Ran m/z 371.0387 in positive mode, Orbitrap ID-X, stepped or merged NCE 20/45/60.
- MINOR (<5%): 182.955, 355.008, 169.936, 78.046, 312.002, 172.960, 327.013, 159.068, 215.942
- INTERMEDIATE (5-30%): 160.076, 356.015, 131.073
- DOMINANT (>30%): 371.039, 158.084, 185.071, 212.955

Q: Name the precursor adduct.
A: [M+H]+
Q: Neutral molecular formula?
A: C18H15BrN2O2
Q: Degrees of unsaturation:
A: 12
Q: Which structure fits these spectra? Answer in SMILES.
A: COc1ccc(Br)cc1C(=O)Nc1cccc2nc(C)ccc12
